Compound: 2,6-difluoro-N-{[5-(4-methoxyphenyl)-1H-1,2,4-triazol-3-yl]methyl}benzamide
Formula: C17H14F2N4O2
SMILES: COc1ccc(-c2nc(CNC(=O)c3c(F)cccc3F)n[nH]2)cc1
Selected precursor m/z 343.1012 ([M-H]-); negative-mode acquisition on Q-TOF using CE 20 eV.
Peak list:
Peak m/z: 135.037; 229.074; 268.092; 296.086; 308.068; 308.075; 323.093; 343.100
rel. int.: 30; 92; 10; 40; 16; 7; 100; 7
ion: -; C11H9N4O2-; -; C16H11FN3O2-; -; -; C17H12FN4O2-; C17H13F2N4O2-
